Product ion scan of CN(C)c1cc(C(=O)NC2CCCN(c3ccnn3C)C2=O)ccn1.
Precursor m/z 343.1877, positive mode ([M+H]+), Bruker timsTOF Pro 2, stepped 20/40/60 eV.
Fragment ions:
80.0499 ... 4
94.0655 ... 24
108.0560 ... 5
121.0765 ... 20
122.0838 ... 26
149.0714 ... 19
150.1032 ... 65
151.0970 ... 12
152.1180 ... 3
166.0979 ... 23
190.0981 ... 6
343.1883 ... 100
